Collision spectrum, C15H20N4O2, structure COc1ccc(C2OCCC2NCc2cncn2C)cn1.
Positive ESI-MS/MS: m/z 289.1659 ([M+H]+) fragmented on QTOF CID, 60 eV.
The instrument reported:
Mass | 65.038 | 69.044 | 83.060 | 94.065 | 95.060 | 122.060 | 133.051 | 134.058 | 145.076
I(rel) | 21 | 26 | 999 | 35 | 107 | 164 | 21 | 21 | 21
